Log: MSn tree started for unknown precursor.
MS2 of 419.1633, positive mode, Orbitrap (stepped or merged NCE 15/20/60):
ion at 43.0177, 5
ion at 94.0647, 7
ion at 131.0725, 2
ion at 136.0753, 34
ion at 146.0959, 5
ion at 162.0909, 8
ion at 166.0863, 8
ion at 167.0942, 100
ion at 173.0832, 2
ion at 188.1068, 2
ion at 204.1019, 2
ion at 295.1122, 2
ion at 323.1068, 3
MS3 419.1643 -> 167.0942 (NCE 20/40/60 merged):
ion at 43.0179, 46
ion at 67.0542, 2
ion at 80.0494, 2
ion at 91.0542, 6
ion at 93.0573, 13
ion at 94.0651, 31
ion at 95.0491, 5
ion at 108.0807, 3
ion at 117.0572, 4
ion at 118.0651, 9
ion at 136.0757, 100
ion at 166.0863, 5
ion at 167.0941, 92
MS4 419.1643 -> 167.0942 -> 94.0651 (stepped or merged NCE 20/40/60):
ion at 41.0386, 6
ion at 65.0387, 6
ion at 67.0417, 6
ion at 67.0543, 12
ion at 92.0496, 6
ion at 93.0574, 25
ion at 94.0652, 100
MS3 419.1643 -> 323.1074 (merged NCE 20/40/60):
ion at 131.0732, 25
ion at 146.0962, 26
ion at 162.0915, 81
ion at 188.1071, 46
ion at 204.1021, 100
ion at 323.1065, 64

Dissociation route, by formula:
C21H27N2O5S+ -(C12H14NO3S)-> C9H13NO2+ -(C3H5O2)-> C6H8N+
C21H27N2O5S+ -(C6H8O)-> C15H19N2O4S+
ADDUCT: [M+H]+
FORMULA: C21H26N2O5S
SMILES: CC(=O)N1CCc2ccc(S(=O)(=O)N3CCOCC3c3ccc(C)o3)cc2CC1
